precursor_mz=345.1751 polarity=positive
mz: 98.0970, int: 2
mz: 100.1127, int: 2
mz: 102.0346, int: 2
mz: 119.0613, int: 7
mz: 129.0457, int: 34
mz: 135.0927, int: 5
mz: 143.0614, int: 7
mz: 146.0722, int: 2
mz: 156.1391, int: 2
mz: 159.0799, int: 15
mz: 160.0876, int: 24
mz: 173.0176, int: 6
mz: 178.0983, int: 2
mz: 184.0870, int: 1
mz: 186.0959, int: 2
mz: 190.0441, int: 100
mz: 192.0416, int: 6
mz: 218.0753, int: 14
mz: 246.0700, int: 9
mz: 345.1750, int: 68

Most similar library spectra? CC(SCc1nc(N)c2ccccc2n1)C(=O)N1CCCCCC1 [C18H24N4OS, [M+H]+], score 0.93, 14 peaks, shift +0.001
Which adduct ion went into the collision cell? [M+H]+
Which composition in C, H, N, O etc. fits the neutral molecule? C18H24N4OS
Give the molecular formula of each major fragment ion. 246.0700 C12H12N3OS+; 218.0753 C11H12N3S+; 190.0441 C9H8N3S+; 160.0876 C9H10N3+; 129.0457 C8H5N2+
Unsaturation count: 9
Compound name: 2-{[(4-aminoquinazolin-2-yl)methyl]sulfanyl}-1-(4-methylpiperidin-1-yl)propan-1-one
Deduced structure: CC1CCN(C(=O)C(C)SCc2nc(N)c3ccccc3n2)CC1
MS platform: Bruker timsTOF Pro 2
Collision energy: 20/40/60 eV combined
CCS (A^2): 183.6
